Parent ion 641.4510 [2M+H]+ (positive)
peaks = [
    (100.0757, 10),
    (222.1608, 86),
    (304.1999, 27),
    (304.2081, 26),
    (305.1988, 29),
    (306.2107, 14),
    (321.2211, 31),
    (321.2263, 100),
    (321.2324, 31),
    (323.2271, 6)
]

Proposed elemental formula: C17H28N4O2
Exercise: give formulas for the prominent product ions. 305.1988 C16H25N4O2+, 222.1608 C12H20N3O+, 100.0757 C5H10NO+
Contained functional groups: amide; primary amine; piperidine
Structure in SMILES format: CC(C)(CN)C(=O)N1CCC(Cc2nc(C3CCC3)no2)CC1
Instrument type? Bruker timsTOF Pro 2
Energy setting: 40 eV
CCS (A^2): 256.8
